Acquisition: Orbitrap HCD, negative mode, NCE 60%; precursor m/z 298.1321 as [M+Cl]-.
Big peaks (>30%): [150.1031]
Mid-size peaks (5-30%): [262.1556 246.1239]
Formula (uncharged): C14H21N3O2. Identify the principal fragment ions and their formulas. 262.1556 C14H20N3O2-, 246.1239 C13H16N3O2-, 150.1031 C8H12N3-. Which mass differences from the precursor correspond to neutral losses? ClH (hydrogen chloride) to 262.1556. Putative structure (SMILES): CC(C)(C)c1ncc(NC(=O)C2CCOCC2)cn1.
